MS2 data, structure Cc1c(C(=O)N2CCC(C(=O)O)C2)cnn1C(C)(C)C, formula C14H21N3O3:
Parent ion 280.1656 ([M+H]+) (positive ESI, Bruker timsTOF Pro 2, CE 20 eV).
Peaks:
dominant (above 30% of base peak): 109.0407 [C5H5N2O+] / 165.1030 [C9H13N2O+] / 224.1032 [C10H14N3O3+] / 280.1663 [C14H22N3O3+]
intermediate (5-30%): 116.0716 [C5H10NO2+]
minor (below 5%): 98.0602 [C5H8NO+]
